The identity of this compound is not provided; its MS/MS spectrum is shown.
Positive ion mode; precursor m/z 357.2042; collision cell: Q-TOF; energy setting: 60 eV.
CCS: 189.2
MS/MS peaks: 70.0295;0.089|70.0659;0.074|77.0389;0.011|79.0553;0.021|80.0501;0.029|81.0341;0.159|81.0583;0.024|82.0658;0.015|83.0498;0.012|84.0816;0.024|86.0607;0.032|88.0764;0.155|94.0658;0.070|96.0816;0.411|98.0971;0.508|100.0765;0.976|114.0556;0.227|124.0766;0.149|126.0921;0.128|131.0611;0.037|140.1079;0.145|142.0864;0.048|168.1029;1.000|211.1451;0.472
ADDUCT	[M+H]+
FORMULA	C18H24N6O2
SMILES	O=C(C1CCCN(Cc2nnnn2-c2ccccc2)C1)N1CCOCC1
NAME	4-{1-[(1-phenyl-1H-1,2,3,4-tetrazol-5-yl)methyl]piperidine-3-carbonyl}morpholine
